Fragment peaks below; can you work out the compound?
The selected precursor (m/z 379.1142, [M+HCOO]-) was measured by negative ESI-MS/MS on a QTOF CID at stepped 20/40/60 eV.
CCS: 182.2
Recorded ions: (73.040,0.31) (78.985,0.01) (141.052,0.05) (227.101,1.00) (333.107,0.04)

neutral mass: 334.1163
precursor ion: C15H21F2N2O5S-
fragments: 333.107 C14H19F2N2O3S-; 227.101 C11H13F2N2O-; 73.040 C2H5N2O-
neutral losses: CH2O2 (formic acid from the adduct) to 333.107
formula: C14H20F2N2O3S
rdbe: 5
groups: urea; benzene ring; aryl fluoride
smiles: CC(CNC(=O)N(C)CCS(C)(=O)=O)c1ccc(F)c(F)c1
